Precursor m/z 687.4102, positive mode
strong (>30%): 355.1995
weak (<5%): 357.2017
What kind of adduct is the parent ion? [2M+Na]+
Exact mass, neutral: 332.2100
Proposed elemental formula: C19H28N2O3
MS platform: Bruker timsTOF Pro 2
Collision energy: 60 eV
CCS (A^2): 264.8
